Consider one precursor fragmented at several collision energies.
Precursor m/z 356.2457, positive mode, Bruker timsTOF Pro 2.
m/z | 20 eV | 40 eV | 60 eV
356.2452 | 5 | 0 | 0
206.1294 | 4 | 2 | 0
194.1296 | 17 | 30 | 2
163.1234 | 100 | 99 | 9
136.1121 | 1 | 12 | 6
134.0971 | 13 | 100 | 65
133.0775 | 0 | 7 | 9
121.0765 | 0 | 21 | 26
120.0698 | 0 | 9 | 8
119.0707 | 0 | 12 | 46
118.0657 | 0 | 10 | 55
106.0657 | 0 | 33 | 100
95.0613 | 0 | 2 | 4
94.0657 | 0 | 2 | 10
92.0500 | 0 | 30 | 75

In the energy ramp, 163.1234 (C10H15N2+) starts as the base peak and 106.0657 (C7H8N+) ends as it.
{"adduct": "[M+H]+", "fragments": "194.1296 C10H16N3O+; 163.1234 C10H15N2+; 136.1121 C9H14N+; 134.0971 C9H12N+; 121.0765 C7H9N2+; 118.0657 C8H8N+; 106.0657 C7H8N+; 94.0657 C6H8N+", "formula": "C20H29N5O", "smiles": "CCCC(NCC1CCC(=O)N(C)C1c1cnn(C)c1)c1cccnc1"}
